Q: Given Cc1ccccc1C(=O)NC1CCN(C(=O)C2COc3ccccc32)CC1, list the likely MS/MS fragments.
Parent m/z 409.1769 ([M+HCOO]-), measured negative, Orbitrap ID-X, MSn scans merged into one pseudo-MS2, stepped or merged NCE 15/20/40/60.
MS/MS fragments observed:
41.9983 14 "CNO-"; 44.0140 4 "CH2NO-"; 44.9977 94; 70.0297 5 "C3H4NO-"; 91.0553 12 "C7H7-"; 119.0501 3 "C8H7O-"; 217.1344 100 "C13H17N2O-"; 363.1709 75 "C22H23N2O3-"
